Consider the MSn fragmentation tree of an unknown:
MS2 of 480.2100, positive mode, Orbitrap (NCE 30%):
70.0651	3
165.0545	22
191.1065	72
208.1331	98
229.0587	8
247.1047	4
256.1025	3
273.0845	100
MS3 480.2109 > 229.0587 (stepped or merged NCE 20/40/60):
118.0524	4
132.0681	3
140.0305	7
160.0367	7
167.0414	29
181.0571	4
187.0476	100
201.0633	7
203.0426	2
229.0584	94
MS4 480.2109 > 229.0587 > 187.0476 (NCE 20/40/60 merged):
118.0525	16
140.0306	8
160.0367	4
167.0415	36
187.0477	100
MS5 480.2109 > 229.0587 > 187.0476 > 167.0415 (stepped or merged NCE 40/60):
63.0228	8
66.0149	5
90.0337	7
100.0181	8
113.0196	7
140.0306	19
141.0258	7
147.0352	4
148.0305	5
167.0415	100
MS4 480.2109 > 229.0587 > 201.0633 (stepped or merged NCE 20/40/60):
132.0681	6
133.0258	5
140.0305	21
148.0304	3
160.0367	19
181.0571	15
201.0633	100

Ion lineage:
C24H29F3N3O4+ -(C14H21NO3)-> C10H8F3N2O+ -(C2H2O)-> C8H6F3N2+ -(FH)-> C8H5F2N2+
C24H29F3N3O4+ -(C14H21NO3)-> C10H8F3N2O+ -(CO)-> C9H8F3N2+
Adduct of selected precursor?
[M+H]+
Candidate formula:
C24H28F3N3O4
Propose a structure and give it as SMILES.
COc1ccc(C2CCCN2C(=O)Nc2cc(C(F)(F)F)ccc2N2CCOCC2)cc1OC
